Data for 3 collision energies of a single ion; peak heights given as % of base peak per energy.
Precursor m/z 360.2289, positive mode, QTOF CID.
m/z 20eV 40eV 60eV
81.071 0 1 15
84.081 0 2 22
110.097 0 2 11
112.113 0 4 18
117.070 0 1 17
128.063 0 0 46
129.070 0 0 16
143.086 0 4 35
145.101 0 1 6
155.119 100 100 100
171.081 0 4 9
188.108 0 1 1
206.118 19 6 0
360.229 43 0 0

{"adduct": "[M+H]+", "fragments": "206.118 C12H16NO2+, 155.119 C8H15N2O+, 143.086 C11H11+, 129.070 C10H9+, 128.063 C10H8+, 117.070 C9H9+, 112.113 C7H14N+, 110.097 C7H12N+", "formula": "C20H29N3O3", "smiles": "CN1CCCC1CCNC(=O)N1CCC(c2ccccc2C(=O)O)CC1"}
